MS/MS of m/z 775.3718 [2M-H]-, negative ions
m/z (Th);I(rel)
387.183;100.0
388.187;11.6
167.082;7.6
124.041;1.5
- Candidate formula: C20H25FN4O3
- Which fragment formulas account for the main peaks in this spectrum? 167.082 C8H11N2O2-
- Rings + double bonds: 10
- Any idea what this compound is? N-[1-(4-fluorophenyl)piperidin-4-yl]-3a,6a-dimethyl-4,6-dioxo-octahydropyrrolo[3,4-c]pyrrole-2-carboxamide
- Predicted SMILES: CC12CN(C(=O)NC3CCN(c4ccc(F)cc4)CC3)CC1(C)C(=O)NC2=O
- MS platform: Bruker timsTOF Pro 2
- Energy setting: stepped 20/40/60 eV
